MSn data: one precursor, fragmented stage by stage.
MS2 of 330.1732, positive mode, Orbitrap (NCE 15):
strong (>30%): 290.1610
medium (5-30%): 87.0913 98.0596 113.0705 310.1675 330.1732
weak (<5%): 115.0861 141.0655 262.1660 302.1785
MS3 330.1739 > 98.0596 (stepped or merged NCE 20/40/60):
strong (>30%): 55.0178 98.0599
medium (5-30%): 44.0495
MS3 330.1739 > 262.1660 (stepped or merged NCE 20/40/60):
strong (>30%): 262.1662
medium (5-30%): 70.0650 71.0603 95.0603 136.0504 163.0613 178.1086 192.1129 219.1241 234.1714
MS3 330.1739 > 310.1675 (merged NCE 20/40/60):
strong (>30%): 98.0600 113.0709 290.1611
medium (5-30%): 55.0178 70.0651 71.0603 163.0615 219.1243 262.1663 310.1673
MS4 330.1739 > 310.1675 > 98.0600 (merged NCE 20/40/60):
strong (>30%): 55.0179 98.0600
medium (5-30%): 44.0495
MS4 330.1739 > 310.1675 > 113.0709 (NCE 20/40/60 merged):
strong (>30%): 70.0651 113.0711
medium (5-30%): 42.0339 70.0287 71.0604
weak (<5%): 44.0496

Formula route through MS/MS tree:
C14H22F2N5O2+ -(C9H14F2N4O)-> C5H8NO+
C14H22F2N5O2+ -(CH2F2O)-> C13H20N5O+
C14H22F2N5O2+ -(FH)-> C14H21FN5O2+ -(C9H13FN4O)-> C5H8NO+
C14H22F2N5O2+ -(FH)-> C14H21FN5O2+ -(C9H12FN3O)-> C5H9N2O+
{"adduct": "[M+H]+", "formula": "C14H21F2N5O2", "smiles": "CC(C)Cn1ncc(NC(=O)N2CCNC(=O)C2C)c1C(F)F"}
